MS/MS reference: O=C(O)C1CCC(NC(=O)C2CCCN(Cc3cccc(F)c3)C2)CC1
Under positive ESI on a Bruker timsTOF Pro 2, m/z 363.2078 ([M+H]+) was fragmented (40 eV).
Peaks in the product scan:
192.119 999
109.045 764
220.114 606
363.208 182
219.130 162
152.088 142
81.070 108
164.088 22
84.080 21
Collision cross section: 193.2
